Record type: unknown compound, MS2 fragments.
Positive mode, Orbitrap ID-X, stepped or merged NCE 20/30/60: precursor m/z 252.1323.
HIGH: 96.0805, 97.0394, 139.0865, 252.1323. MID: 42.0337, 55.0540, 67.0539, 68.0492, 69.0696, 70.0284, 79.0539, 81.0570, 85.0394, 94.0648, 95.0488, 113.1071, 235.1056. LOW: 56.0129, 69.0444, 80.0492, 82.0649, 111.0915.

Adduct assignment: [M+H]+. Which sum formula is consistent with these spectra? C10H16F3N3O. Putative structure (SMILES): NC12CCC1CN(C(=O)NCCC(F)(F)F)C2. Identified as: rac-(1R,5S)-1-amino-N-(3,3,3-trifluoropropyl)-3-azabicyclo[3.2.0]heptane-3-carboxamide.
